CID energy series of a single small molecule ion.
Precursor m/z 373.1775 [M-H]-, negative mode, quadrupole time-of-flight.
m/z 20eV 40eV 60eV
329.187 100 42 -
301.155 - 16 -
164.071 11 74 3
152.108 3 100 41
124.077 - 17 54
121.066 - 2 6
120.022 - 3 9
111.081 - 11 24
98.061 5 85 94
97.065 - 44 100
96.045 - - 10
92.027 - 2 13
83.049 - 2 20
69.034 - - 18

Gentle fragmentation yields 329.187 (C19H25N2O3-) as the main ion, while stronger fragmentation makes 97.065 (C6H9O-) the main ion.
1. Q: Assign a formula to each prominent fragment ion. 329.187 C19H25N2O3-; 301.155 C17H21N2O3-; 164.071 C9H10NO2-; 152.108 C9H14NO-; 124.077 C7H10NO-; 98.061 C5H8NO-; 97.065 C6H9O-; 96.045 C5H6NO-
2. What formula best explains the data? C20H26N2O5
3. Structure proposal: CCOc1ccc(C(=O)N2CCC(NC(=O)C3(C(=O)O)CCC3)CC2)cc1
